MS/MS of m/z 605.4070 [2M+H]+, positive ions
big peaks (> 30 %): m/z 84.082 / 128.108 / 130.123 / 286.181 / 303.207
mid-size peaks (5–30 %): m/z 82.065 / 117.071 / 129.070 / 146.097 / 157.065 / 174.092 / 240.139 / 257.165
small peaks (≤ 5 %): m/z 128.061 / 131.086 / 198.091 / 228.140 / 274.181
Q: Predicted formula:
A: C18H26N2O2
Q: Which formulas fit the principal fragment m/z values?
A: 303.207 C18H27N2O2+; 286.181 C18H24NO2+; 174.092 C11H12NO+; 157.065 C11H9O+; 146.097 C10H12N+; 130.123 C7H16NO+; 128.108 C7H14NO+; 84.082 C5H10N+
Q: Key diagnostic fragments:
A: 84.082 = tetrahydropyridinium (piperidine type)
Q: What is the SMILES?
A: CCOC1CCCN(C(=O)Cc2cccc3c2CCNC3)C1
Q: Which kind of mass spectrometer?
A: Bruker timsTOF Pro 2
Q: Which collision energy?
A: 60 eV
Q: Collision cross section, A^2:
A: 244.7
